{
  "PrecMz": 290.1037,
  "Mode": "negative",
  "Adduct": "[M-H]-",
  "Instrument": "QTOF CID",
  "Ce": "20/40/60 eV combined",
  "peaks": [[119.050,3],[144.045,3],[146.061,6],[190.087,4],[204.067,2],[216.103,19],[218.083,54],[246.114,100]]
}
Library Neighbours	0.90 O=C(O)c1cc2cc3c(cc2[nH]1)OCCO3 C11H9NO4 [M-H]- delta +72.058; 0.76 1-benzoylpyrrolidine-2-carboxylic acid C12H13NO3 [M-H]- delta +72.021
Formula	C15H17NO5
Precursor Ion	C15H16NO5-
Fragments	246.114 C14H16NO3-; 218.083 C12H12NO3-; 216.103 C13H14NO2-
Smiles	O=C(NC(C(=O)O)c1ccc2c(c1)CCO2)C1CCCO1
